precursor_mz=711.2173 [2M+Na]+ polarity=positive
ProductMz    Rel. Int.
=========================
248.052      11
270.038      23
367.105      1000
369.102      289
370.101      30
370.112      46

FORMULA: C16H17ClN6O
PRECURSOR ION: C32H34Cl2N12NaO2+
INSTRUMENT: Bruker timsTOF Pro 2
COLLISION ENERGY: 20/40/60 eV combined
CCS: 261.6
